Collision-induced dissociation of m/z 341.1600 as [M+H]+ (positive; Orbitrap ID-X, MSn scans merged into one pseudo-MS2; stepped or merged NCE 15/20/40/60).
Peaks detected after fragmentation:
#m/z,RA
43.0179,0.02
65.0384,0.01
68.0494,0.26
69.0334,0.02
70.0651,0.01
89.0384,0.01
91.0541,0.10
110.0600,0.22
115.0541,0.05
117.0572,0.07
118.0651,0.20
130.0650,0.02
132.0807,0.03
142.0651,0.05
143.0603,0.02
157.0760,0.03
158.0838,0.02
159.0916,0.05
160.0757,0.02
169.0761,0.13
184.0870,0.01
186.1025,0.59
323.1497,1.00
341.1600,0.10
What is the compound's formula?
C18H20N4O3
Deduced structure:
Cc1noc(C)c1CC(=O)NCC(O)c1ccc(-n2cccn2)cc1
